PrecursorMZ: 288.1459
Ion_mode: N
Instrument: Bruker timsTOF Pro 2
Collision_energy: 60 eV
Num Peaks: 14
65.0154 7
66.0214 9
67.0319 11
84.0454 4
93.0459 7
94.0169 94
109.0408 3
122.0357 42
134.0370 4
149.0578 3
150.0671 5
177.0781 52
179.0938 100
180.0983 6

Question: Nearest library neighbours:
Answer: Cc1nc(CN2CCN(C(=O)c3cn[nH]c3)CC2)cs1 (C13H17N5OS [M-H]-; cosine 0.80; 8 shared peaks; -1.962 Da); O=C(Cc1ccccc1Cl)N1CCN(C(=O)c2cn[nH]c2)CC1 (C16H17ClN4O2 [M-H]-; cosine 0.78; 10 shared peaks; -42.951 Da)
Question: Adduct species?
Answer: [M-H]-
Question: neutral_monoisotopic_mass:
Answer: 289.1539
Question: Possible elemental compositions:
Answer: C9H19F4N5O (+2.1 ppm), C14H19N5O2 (-2.4 ppm), C9H22F3N5S (-5.6 ppm); 12 CHNOPSFCl formulas within 10 ppm
Question: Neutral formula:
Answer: C14H19N5O2
Question: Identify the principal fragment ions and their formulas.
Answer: 179.0938 C8H11N4O-; 177.0781 C8H9N4O-; 122.0357 C5H4N3O-
Question: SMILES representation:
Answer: O=C(c1cn[nH]c1)N1CCN(Cc2c(C)noc2C)CC1
